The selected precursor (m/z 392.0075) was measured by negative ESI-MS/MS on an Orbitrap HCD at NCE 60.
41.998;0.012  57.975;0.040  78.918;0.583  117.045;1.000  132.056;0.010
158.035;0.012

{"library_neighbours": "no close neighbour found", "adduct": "[M-H]-", "formula": "C16H16BrN3O2S", "smiles": "c1cc(CC(=O)NNC(=S)Nc2ccccc2)cc(Br)c1OC", "name": "1-[[2-(3-bromo-4-methoxyphenyl)acetyl]amino]-3-phenylthiourea"}
